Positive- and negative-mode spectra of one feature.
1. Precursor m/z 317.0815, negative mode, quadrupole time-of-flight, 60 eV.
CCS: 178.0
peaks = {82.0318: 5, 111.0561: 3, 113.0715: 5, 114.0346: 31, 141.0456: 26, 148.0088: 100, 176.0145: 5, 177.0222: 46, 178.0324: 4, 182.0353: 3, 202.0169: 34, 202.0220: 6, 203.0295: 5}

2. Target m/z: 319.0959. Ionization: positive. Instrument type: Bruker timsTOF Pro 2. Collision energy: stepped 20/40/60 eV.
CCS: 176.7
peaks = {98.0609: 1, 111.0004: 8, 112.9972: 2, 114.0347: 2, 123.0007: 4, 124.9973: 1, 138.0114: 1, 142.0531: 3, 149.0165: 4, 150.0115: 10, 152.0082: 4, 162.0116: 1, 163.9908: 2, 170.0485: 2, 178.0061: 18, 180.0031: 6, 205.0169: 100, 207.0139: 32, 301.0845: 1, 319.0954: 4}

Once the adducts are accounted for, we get 318.0888 from 317.0815 as [M-H]-, 318.0886 from 319.0959 as [M+H]+.
Q: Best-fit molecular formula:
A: C15H15ClN4O2
Q: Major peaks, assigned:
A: from the [M+H]+ precursor, 205.0169 C10H6ClN2O+, 111.0004 C6H4Cl+
Q: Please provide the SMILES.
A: c1(-c2cccc(Cl)c2)n[nH]cc1C(=O)NCC1CCC(=O)N1
